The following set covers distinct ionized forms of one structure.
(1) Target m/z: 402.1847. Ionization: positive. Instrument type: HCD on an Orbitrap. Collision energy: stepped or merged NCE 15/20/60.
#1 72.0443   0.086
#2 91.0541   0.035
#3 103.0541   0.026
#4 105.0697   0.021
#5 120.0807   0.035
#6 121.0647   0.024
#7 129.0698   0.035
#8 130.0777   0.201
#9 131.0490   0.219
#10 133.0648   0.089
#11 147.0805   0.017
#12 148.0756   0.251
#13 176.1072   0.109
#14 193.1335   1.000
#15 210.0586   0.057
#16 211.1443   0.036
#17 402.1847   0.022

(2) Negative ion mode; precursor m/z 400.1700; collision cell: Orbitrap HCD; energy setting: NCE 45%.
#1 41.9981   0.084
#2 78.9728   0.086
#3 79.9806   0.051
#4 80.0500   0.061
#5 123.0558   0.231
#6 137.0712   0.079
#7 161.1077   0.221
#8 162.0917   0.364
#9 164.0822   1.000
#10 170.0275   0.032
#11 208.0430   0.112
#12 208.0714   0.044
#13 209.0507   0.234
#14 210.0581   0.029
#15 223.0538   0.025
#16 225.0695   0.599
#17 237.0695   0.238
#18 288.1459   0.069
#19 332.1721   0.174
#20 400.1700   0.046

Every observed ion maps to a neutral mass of 401.1774 from 402.1847 as [M+H]+, 401.1773 from 400.1700 as [M-H]-.
Molecular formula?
C21H27N3O3S
Major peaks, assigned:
from the [M-H]- precursor, 237.0695 C11H13N2O2S-; 225.0695 C10H13N2O2S-; 209.0507 C10H11NO2S-; 162.0917 C10H12NO-; 161.1077 C10H13N2-
Molecular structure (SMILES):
CN(C)C(=O)c1cccc(CCNC2CCCc3ccc(S(N)(=O)=O)cc32)c1
